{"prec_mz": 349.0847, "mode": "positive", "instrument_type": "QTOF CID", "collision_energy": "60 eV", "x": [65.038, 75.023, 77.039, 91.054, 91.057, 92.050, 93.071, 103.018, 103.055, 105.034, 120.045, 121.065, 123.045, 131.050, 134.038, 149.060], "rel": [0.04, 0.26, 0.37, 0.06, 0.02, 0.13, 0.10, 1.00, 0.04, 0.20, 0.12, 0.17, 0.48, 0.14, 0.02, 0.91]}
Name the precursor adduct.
[M+H]+
What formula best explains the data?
C16H16N2O5S
Top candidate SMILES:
NC(=O)c1ccc(S(=O)(=O)NCc2ccc3c(c2)OCCO3)cc1
